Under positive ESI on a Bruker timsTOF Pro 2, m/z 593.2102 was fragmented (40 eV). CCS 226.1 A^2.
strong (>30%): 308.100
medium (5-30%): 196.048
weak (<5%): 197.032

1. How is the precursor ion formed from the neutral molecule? [2M+Na]+
2. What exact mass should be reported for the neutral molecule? 285.1113
3. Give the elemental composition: C15H15N3O3
4. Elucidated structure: O=C(O)CC1(NC(=O)c2ccc3cccnc3n2)CCC1
5. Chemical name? 2-[1-(1,8-naphthyridine-2-amido)cyclobutyl]acetic acid
